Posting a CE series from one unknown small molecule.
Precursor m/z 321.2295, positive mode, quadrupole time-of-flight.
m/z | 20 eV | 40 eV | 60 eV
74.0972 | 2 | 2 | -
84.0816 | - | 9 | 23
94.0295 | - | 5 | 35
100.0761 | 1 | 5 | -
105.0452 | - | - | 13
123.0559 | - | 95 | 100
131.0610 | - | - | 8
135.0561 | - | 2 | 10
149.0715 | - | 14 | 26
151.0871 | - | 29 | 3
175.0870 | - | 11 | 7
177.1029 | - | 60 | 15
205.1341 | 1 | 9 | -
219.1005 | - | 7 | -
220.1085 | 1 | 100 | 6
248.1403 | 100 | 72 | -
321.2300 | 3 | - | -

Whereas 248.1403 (C13H18N3O2+) is the most intense fragment under gentle conditions, 123.0559 (C6H7N2O+) prevails under harsh ones.
{"adduct": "[M+H]+", "fragments": "248.1403 C13H18N3O2+; 220.1085 C11H14N3O2+; 177.1029 C10H13N2O+; 175.0870 C10H11N2O+; 151.0871 C8H11N2O+; 149.0715 C8H9N2O+; 123.0559 C6H7N2O+; 105.0452 C6H5N2+", "formula": "C17H28N4O2", "smiles": "CCOc1cccc(N2CCC(NC(=O)N(C)C(C)C)CC2)n1", "name": "1-[1-(6-ethoxypyridin-2-yl)piperidin-4-yl]-3-methyl-3-(propan-2-yl)urea"}
